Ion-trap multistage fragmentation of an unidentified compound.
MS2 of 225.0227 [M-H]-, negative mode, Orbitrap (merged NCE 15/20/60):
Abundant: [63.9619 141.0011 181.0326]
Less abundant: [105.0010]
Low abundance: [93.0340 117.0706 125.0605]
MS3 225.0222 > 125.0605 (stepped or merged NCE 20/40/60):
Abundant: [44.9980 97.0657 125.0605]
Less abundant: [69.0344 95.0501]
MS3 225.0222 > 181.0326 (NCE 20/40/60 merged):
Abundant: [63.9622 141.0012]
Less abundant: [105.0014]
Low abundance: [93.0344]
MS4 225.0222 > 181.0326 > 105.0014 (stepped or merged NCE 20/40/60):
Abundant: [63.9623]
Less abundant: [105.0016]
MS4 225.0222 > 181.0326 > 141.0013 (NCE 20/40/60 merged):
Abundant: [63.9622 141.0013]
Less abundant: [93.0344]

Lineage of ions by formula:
C10H9O4S- -(CO2)-> C9H9O2S- -(C6H4)-> C3H5O2S-
C10H9O4S- -(CO2)-> C9H9O2S- -(C3H4)-> C6H5O2S-
Question: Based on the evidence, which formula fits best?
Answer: C10H10O4S
Question: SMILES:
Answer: C1CC1(C(=O)O)S(=O)(=O)c1ccccc1
